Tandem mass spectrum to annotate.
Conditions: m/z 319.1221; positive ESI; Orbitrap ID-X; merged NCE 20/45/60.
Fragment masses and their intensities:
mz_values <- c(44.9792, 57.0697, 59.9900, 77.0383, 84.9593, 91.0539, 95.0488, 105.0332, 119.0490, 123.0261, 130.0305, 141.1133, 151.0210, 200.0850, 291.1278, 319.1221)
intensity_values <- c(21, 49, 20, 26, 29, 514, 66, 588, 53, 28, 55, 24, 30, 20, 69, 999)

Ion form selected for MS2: [M+H]+
Provide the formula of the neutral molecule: C15H18N4O2S
Predicted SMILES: S(CC(=O)c1ccccc1)c1nnc(C(C)(C)C)c(=O)n1N
